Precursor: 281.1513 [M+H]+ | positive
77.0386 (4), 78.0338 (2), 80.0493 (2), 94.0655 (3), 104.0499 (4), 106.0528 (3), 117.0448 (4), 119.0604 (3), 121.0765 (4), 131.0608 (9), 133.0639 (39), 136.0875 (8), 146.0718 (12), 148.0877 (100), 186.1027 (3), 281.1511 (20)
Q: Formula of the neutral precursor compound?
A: C15H16N6
Q: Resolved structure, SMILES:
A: Cc1ccnc(N2CCCC2c2ccc(N)nn2)c1C#N
Q: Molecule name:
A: 2-[2-(6-aminopyridazin-3-yl)pyrrolidin-1-yl]-4-methylpyridine-3-carbonitrile
Q: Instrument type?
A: Bruker timsTOF Pro 2
Q: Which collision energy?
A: 20/40/60 eV combined
Q: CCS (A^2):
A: 165.3
